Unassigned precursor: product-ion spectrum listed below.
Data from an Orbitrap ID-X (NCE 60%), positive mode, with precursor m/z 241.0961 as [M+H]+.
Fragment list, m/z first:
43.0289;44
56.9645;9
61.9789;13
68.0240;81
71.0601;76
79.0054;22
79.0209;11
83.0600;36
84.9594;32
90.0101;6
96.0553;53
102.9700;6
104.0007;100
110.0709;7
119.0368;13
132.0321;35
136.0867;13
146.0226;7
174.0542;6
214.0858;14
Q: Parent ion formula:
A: C9H14ClN6+
Q: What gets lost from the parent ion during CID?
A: CHN (hydrogen cyanide) to 214.0858
Q: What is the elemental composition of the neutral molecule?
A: C9H13ClN6
Q: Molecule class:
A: Triazines / Aminotriazines
Q: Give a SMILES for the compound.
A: CCNc1nc(Cl)nc(NC(C)(C)C#N)n1
Q: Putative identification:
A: Cyanazine
